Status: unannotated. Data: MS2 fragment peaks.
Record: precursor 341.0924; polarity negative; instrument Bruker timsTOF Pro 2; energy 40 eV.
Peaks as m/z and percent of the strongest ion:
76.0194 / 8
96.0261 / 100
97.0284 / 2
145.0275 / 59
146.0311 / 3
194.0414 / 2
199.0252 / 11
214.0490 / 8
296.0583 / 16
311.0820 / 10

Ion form [M-H]-; neutral M computed as 341.0924 + 1.0073 = 342.0997.
Considering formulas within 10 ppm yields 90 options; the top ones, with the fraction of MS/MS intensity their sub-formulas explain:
C11H12F2N8O3 -1.1 ppm, 100%
C16H14F4N2O2 +1.6 ppm, 99%
C14H11FN8O2 +2.3 ppm, 100%
Fragment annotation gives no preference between C16H14F4N2O2 and C11H12F2N8O3; C16H14F4N2O2 is the formula (+1.6 ppm, RDBE 9).
Consistent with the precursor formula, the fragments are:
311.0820 C15H11F4N2O-, loss of formaldehyde (CH2O)
296.0583 C14H8F4N2O-, loss of C2H5O
214.0490 C10H7F3NO-, loss of C6H6FNO
145.0275 C7H4F3-, loss of C9H9FN2O2
76.0194 C5H2N-, loss of C11H11F4NO2
Substructure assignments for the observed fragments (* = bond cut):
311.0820 *C(C)(NC(=O)c1cncc(F)c1)c1cccc(C(F)(F)F)c1
296.0583 *C(*)(NC(=O)c1cncc(F)c1)c1cccc(C(F)(F)F)c1
214.0490 *C(=O)NC(*)(C)c1cccc(C(F)(F)F)c1
145.0275 *c1cccc(C(F)(F)F)c1
Compound: 5-fluoro-N-{1-hydroxy-2-[3-(trifluoromethyl)phenyl]propan-2-yl}pyridine-3-carboxamide. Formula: C16H14F4N2O2. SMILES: CC(CO)(NC(=O)c1cncc(F)c1)c1cccc(C(F)(F)F)c1.
